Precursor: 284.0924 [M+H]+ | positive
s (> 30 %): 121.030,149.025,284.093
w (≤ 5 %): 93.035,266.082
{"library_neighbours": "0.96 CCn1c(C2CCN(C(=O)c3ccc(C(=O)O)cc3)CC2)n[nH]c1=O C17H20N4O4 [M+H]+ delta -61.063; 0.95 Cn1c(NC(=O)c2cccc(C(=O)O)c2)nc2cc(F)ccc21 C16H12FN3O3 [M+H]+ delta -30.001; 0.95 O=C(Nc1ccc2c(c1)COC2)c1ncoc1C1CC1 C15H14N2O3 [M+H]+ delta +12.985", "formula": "C16H13NO4", "smiles": "O=C(O)c1cccc(C(=O)N2CCOc3ccccc32)c1", "instrument": "Bruker timsTOF Pro 2", "collision_energy": "stepped 20/40/60 eV", "ccs": "162.9"}
